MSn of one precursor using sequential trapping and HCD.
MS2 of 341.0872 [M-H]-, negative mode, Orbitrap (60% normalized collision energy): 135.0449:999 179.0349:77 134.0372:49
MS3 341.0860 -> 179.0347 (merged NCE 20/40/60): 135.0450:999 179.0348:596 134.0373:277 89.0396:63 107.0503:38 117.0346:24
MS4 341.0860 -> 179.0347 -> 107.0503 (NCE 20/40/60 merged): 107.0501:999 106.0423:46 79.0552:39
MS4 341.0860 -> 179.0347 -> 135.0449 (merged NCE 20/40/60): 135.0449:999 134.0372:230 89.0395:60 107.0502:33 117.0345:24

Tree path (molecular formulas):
C15H17O9- -(C6H10O5)-> C9H7O4- -(C2O3)-> C7H7O-
C15H17O9- -(C6H10O5)-> C9H7O4- -(CO2)-> C8H7O2-
Which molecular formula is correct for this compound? C15H18O9. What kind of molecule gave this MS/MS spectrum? Organooxygen compounds / Carbohydrates and carbohydrate conjugates. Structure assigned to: Caffeic acid 3-glucoside. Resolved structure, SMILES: O=C(O)C=Cc1ccc(O)c(OC2OC(CO)C(O)C(O)C2O)c1.
